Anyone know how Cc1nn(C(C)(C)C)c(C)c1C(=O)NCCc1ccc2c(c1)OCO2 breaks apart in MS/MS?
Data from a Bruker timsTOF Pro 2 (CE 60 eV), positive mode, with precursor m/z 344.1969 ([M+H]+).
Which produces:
mz,intensity
65.039,3
77.039,2
82.029,3
91.055,53
95.060,9
96.068,12
97.076,35
119.050,20
123.056,100
149.060,9
CCS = 187.2
